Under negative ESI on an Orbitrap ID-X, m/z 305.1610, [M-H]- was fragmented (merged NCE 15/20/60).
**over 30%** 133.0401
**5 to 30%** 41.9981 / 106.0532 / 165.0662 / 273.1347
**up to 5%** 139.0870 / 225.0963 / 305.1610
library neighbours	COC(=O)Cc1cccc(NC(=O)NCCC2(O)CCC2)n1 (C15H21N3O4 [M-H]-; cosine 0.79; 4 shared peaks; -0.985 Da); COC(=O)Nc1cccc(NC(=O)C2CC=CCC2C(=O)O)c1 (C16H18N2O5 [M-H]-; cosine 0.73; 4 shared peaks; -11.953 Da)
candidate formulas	C10H23ClN8O (-0.2 ppm), C9H23N8O2P (+0.4 ppm), C15H22N4O3 (-3.0 ppm); 9 CHNOPSFCl formulas within 5 ppm
formula	C15H22N4O3
fragments	165.0662 C8H9N2O2-; 133.0401 C7H5N2O-; 41.9981 CNO-
smiles	CNC1(CNC(=O)Nc2cccc(NC(=O)OC)c2)CCC1
